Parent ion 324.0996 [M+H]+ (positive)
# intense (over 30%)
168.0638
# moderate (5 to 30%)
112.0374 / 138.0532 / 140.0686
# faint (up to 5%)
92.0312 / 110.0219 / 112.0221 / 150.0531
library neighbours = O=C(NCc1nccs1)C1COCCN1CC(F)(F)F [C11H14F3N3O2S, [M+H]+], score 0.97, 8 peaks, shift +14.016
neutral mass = 323.0915
candidate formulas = C15H18NO5P (+0.2 ppm), C14H20ClF2NOS (+0.3 ppm), C12H16F3N3O2S (+2.4 ppm), C13H15FN5O2P (-7.5 ppm), C7H19F2N5O3S2 (+8.0 ppm); 63 CHNOPSFCl formulas within 10 ppm
formula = C12H16F3N3O2S
fragments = 168.0638 C6H9F3NO+, 140.0686 C5H9F3N+, 112.0374 C3H5F3N+
smiles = CC(NC(=O)C1COCCN1CC(F)(F)F)c1nccs1
instrument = Bruker timsTOF Pro 2
collision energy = 40 eV
ccs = 163.5
